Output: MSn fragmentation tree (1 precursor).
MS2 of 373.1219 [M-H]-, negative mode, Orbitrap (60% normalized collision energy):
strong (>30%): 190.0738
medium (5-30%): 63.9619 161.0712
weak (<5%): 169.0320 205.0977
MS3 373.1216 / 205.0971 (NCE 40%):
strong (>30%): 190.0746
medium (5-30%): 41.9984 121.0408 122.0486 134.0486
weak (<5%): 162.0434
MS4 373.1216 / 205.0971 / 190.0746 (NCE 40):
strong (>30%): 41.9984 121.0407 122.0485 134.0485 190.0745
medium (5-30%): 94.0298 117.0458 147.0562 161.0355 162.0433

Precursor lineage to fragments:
C19H21N2O4S-, minus C8H8O2S gives C11H13N2O2-, minus CH3 gives C10H10N2O2-
FORMULA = C19H22N2O4S
SMILES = COc1ccc(NS(=O)(=O)CCc2ccccc2)cc1N1CCCC1=O
